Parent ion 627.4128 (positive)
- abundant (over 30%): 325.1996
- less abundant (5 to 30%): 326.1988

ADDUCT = [2M+Na]+
FORMULA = C17H26N4O
INSTRUMENT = Bruker timsTOF Pro 2
COLLISION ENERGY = 20/40/60 eV combined
CCS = 249.2
